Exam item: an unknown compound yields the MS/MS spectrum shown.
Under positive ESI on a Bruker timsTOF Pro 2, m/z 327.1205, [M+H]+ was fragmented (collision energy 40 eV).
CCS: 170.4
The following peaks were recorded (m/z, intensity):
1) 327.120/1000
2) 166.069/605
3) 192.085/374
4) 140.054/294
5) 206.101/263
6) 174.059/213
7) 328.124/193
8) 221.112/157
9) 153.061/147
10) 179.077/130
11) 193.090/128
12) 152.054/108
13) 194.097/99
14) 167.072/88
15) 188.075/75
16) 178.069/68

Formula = C15H22N2O2S2
Smiles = O=S(=O)(C1CC1)N1CCCC(c2nc3c(s2)CCCC3)C1
